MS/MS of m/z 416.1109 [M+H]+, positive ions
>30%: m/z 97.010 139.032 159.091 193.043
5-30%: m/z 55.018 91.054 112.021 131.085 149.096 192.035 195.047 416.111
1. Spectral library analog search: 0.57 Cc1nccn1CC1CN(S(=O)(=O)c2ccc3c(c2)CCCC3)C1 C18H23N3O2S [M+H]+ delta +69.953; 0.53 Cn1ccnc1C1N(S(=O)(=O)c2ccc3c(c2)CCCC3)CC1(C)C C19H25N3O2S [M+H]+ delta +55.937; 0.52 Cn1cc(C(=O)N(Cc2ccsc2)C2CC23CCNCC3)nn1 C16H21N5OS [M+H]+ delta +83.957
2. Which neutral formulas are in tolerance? C20H21N3O3S2 (+2.9 ppm), C18H18FN7S2 (-3.1 ppm), C19H17N3O8 (+5.0 ppm); 107 CHNOPSFCl formulas within 5 ppm
3. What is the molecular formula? C20H21N3O3S2
4. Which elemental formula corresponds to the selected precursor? C20H22N3O3S2+
5. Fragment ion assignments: 195.047 C10H11O2S+; 193.043 C9H9N2OS+; 139.032 C6H7N2S+; 97.010 C5H5S+; 91.054 C7H7+
6. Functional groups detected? sulfonamide, benzene ring, thiophene
7. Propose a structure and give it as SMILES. O=S(=O)(c1ccc2c(c1)CCCC2)N1CC(c2nc(Cc3cccs3)no2)C1
8. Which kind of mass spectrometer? Orbitrap ID-X
9. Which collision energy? merged NCE 20/30/60
